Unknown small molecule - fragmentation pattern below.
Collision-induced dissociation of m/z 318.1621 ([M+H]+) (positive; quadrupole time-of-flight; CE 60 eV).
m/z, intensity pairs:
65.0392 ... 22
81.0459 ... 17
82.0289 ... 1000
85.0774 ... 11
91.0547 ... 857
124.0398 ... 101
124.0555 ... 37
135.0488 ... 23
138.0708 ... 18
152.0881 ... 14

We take [M+H]+, so the intact neutral weighs 318.1621 - 1.0073 = 317.1548 Da.
31 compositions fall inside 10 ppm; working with C17H20FN3O2 (+2.7 ppm; RDBE 9).
Annotated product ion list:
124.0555 C7H7FN+, loss of C10H14N2O2
124.0398 C6H6NO2+, loss of C11H15FN2
82.0289 C4H4NO+, loss of C13H17FN2O
Substructure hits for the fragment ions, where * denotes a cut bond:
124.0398 *C(=O)c1c(C)noc1C
Compound: 1-(3,5-dimethyl-1,2-oxazole-4-carbonyl)-4-(4-fluorophenyl)-1,4-diazepane. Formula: C17H20FN3O2. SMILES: Cc1noc(C)c1C(=O)N1CCCN(c2ccc(F)cc2)CC1.
